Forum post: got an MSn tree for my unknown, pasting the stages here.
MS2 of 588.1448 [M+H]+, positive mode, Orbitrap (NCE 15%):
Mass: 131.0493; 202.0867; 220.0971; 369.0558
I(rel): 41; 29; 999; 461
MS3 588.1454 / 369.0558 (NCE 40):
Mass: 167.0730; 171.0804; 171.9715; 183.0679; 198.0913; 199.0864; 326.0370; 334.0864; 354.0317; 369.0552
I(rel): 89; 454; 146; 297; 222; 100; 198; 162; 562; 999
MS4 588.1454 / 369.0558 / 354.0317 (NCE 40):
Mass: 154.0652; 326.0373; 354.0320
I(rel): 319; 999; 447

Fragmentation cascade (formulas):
C32H28Cl2N3O4+, minus C12H13NO3 gives C20H15Cl2N2O+, minus CH3 gives C19H12Cl2N2O+
Q: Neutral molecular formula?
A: C32H27Cl2N3O4
Q: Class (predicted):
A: Azoles / Pyrazoles
Q: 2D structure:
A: COc1ccc2cc(-c3cc(-c4cc(Cl)cc(Cl)c4)nn3C(C)c3ccc(C(=O)NCCC(=O)O)cc3)ccc2c1
